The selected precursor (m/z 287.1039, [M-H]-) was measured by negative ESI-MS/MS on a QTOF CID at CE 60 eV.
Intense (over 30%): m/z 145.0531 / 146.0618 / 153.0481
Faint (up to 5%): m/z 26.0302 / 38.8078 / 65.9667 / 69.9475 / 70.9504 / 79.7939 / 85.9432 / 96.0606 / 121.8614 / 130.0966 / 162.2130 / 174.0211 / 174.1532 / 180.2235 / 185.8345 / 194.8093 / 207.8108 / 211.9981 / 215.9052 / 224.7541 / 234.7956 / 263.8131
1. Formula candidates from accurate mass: C15H16N2O4 (+0.6 ppm), C11H20F3O3P (+3.3 ppm), C18H15F3 (-4.9 ppm), C15H16F4O (-8.9 ppm); 38 CHNOPSFCl formulas within 10 ppm
2. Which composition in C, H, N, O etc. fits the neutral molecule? C15H16N2O4
3. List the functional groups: carboxylic acid, amide, lactam, benzene ring, pyrrolidine
4. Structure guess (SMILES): O=C1CCc2cc(C(=O)N3CCC(C(=O)O)C3)ccc2N1
